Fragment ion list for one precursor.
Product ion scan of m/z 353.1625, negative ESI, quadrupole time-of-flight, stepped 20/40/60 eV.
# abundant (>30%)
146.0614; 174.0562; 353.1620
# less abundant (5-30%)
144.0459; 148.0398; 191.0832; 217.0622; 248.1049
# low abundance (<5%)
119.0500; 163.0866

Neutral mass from [M-H]-: 353.1625 + 1.0073 = 354.1698 Da.
10 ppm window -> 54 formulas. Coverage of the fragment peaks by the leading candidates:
C12H22N10OS -0.3 ppm, 100%
C16H23FN4O4 -1.6 ppm, 100%
C19H22N4O3 +1.7 ppm, 100%
Coverage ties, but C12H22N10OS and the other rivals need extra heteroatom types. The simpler C19H22N4O3 is right (+1.7 ppm; RDBE 11).
Product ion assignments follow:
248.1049 C12H14N3O3-, loss of C7H7N
217.0622 C11H9N2O3-, loss of C8H12N2
191.0832 C10H11N2O2-, loss of C9H10N2O
174.0562 C10H8NO2-, loss of C9H13N3O
148.0398 C8H6NO2-, loss of C11H15N3O
146.0614 C9H8NO-, loss of C10H13N3O2
144.0459 C9H6NO-, loss of C10H15N3O2
119.0500 C8H7O-, loss of C11H14N4O2
Structural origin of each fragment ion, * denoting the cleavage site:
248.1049 *N(C)C(=O)NC(C)c1ccc2c(c1)NC(=O)CO2
217.0622 *C(=O)NC(C)c1ccc2c(c1)NC(=O)CO2
191.0832 *NC(C)c1ccc2c(c1)NC(=O)CO2
174.0562 *C(C)c1ccc2c(c1)NC(=O)CO2
Hence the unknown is Cc1ccc(CN(C)C(=O)NC(C)c2ccc3c(c2)NC(=O)CO3)nc1, corresponding to C19H22N4O3.
